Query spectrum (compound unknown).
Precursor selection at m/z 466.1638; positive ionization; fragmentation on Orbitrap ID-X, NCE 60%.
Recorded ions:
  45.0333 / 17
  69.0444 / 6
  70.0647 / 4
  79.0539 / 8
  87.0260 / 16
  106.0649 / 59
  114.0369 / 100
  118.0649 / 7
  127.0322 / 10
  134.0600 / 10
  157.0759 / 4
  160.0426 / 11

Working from [M+H]+: M = 466.1638 - 1.0073 = 465.1565 Da.
Within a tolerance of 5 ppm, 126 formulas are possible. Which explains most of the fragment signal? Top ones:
C19H29F2N3O4S2 -0.5 ppm, 100%
C16H28ClN7O5S +0.9 ppm, 100%
C21H27N3O7S -1.0 ppm, 100%
Result: C21H27N3O7S (-1.0 ppm, RDBE 10). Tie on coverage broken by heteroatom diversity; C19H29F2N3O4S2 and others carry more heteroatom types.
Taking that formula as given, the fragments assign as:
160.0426 C6H10NO2S+, loss of C15H18N2O5
134.0600 C8H8NO+, loss of C13H20N2O6S
127.0322 C5H7N2S+, loss of C16H21NO7
114.0369 C5H8NS+, loss of C16H20N2O7
106.0649 C7H8N+, loss of C14H20N2O7S
87.0260 C4H7S+, loss of C17H21N3O7
45.0333 C2H5O+, loss of C19H23N3O6S
Substructure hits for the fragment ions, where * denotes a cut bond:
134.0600 *C(=O)C(N)c1ccccc1
106.0649 *C(N)c1ccccc1
Chemical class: Beta lactams
Verdict: bacampicillin, formula C21H27N3O7S, SMILES CCOC(=O)OC(C)OC(=O)C1N2C(=O)C(NC(=O)C(N)c3ccccc3)C2SC1(C)C.
